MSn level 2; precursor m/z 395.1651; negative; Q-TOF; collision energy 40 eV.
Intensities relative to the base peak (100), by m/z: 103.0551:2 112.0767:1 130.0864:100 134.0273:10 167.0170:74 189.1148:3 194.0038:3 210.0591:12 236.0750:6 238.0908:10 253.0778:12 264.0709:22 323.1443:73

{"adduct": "[M-H]-", "neutral_mass": "396.1719", "formula": "C19H28N2O5S", "precursor_ion": "C19H27N2O5S-", "fragments": "323.1443 C16H23N2O3S-, 167.0170 C8H7O2S-, 130.0864 C6H12NO2-", "groups": "carboxylic acid, amide, sulfonamide, benzene ring, pyrrolidine", "smiles": "CC(C)N(CCC(=O)O)C(=O)CCc1ccc(S(=O)(=O)N2CCCC2)cc1"}
